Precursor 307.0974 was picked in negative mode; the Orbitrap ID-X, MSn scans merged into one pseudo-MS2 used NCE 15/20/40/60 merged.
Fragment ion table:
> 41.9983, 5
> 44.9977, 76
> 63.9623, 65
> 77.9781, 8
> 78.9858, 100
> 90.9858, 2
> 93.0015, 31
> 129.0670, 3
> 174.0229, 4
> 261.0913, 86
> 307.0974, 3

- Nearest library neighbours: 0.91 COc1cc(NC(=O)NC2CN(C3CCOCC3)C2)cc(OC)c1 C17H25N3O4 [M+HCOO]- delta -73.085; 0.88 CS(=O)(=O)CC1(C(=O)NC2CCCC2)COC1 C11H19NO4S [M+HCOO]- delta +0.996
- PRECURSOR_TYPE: [M+HCOO]-
- What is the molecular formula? C10H18N2O4S
- Major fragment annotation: 261.0913 C10H17N2O4S-, 174.0229 C6H8NO3S-, 129.0670 C5H9N2O2-, 93.0015 C2H5O2S-, 78.9858 CH3O2S-, 77.9781 CH2O2S-, 63.9623 O2S-, 41.9983 CNO-
- Connectivity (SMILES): O=C(NC1CCCS(=O)(=O)C1)N1CCOCC1
